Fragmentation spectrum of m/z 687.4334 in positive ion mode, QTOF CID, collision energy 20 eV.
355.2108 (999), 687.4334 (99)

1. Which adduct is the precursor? [2M+Na]+
2. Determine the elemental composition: C18H28N4O2
3. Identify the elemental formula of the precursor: C36H56N8NaO4+
